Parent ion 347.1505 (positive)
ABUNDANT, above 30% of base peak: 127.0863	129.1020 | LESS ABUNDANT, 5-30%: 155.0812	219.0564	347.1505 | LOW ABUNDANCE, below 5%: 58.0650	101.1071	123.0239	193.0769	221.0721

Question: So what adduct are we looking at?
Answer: [M+H]+
Question: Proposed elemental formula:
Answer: C17H19FN4O3
Question: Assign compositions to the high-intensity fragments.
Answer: 219.0564 C11H8FN2O2+; 155.0812 C7H11N2O2+; 129.1020 C6H13N2O+; 127.0863 C6H11N2O+; 101.1071 C5H13N2+
Question: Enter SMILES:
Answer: Cc1c(NC(=O)N2CC(=O)N(C)C(C)C2)noc1-c1ccccc1F
Question: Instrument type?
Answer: Orbitrap ID-X
Question: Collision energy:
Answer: 20% (normalized)
